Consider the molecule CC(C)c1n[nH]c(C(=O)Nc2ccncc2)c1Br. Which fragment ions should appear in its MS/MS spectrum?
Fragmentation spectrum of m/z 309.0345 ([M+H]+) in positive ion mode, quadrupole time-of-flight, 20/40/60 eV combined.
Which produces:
peak_mz:
93.0453, 95.0608, 96.0448, 121.0403, 146.9560, 171.9641, 189.0028, 199.9590, 214.9825, 309.0354
Relative:
2, 20, 28, 11, 6, 6, 6, 7, 45, 100
ion:
C5H5N2+, C5H7N2+, -, C6H5N2O+, C3H4BrN2+, C5H5BrN2+, C6H10BrN2+, C6H5BrN2O+, C7H8BrN2O+, C12H14BrN4O+
CCS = 165.8
